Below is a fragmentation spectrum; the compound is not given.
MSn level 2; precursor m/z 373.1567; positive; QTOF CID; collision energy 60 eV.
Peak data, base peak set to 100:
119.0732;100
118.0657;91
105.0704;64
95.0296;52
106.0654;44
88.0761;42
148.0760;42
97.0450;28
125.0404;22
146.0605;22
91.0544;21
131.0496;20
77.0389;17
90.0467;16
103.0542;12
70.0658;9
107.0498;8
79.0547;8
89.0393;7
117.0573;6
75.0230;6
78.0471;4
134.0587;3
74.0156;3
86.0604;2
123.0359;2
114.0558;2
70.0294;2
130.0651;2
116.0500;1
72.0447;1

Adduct [M+H]+ -> M = 373.1567 - 1.0073 = 372.1494 Da
Taking C20H21FN2O4 from the 96 candidates at 10 ppm (+2.4 ppm error, RDBE 11).
Fragment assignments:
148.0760 C9H10NO+, loss of C11H12FNO3
146.0605 C9H8NO+, loss of C11H14FNO3
125.0404 C7H6FO+, loss of C13H16N2O3
119.0732 C8H9N+, loss of C12H13FNO4
118.0657 C8H8N+, loss of C12H14FNO4
106.0654 C7H8N+, loss of C13H14FNO4
97.0450 C6H6F+, loss of C14H16N2O4
95.0296 C6H4F+, loss of C14H18N2O4
88.0761 C4H10NO+, loss of C16H12FNO3
Annotation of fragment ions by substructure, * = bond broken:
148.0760 *CC(=O)Nc1ccc(C*)cc1
146.0605 *CC(=O)Nc1ccc(C*)cc1
125.0404 *COc1ccc(F)cc1
106.0654 *Cc1ccc(N*)cc1
This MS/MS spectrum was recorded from O=C(COc1ccc(F)cc1)Nc1ccc(CC(=O)N2CCOCC2)cc1, which has the formula C20H21FN2O4.
